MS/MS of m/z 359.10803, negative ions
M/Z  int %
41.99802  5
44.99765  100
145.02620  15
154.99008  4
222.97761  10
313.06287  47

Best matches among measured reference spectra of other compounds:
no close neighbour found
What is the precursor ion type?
[M+Cl]-
exact_mass_neutral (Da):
324.1386
Proposed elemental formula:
C18H17FN4O
What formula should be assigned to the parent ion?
C18H17ClFN4O-
What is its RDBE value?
12
Structure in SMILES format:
Cn1nc(-c2ccccn2)cc1CNC(=O)Cc1ccc(F)cc1
Instrument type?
Orbitrap ID-X
Which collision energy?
merged NCE 15/20/60
